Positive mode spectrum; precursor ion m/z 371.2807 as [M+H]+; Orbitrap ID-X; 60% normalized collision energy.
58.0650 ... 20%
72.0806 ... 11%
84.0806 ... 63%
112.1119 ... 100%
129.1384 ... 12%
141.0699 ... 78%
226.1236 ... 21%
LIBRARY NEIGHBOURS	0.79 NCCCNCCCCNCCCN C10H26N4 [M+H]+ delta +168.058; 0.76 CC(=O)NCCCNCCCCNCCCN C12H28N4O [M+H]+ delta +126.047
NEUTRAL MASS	370.2733
FORMULA	C22H34N4O
FRAGMENTS	226.1236 C15H16NO+; 141.0699 C11H9+; 129.1384 C7H17N2+; 112.1119 C7H14N+; 84.0806 C5H10N+; 72.0806 C4H10N+; 58.0650 C3H8N+
NAME	Naspm
SMILES	C(CCNC(=O)Cc1cccc2ccccc12)NCCCCNCCCN
